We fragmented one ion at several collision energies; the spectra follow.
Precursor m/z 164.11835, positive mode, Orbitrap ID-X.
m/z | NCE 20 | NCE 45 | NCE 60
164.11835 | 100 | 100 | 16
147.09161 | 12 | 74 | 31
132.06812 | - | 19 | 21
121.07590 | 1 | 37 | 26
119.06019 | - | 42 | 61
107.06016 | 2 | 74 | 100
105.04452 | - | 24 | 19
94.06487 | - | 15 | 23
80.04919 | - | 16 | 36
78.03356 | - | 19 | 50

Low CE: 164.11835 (C9H14N3+) most intense. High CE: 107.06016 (C6H7N2+) most intense.
Adduct: [M+H]+
Fragments: 147.09161 C9H11N2+; 132.06812 C8H8N2+; 121.07590 C7H9N2+; 119.06019 C7H7N2+; 107.06016 C6H7N2+; 105.04452 C6H5N2+; 80.04919 C5H6N+; 78.03356 C5H4N+
Formula: C9H13N3
Smiles: NC1CCN(c2cccnc2)C1
Name: 1-(pyridin-3-yl)pyrrolidin-3-amine
